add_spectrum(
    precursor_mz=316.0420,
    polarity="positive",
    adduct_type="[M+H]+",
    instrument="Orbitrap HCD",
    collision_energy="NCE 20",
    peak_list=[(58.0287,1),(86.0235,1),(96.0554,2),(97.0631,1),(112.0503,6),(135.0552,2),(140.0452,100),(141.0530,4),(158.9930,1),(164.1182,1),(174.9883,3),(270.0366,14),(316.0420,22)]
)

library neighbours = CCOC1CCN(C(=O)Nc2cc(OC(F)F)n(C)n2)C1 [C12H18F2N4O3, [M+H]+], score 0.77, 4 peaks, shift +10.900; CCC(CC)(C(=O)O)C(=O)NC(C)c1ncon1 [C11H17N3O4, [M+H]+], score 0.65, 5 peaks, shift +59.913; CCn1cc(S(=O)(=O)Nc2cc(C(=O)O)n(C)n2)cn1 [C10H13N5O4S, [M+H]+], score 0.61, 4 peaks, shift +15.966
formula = C11H13N3O4S2
fragments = 270.0366 C10H12N3O2S2+; 141.0530 C5H7N3O2+; 140.0452 C5H6N3O2+; 112.0503 C4H6N3O+
neutral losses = CH2O2 (formic acid (or H2O + CO)) to 270.0366
smiles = c1(NS(=O)(=O)c2cc(C)sc2C)cnn(CC(=O)O)c1
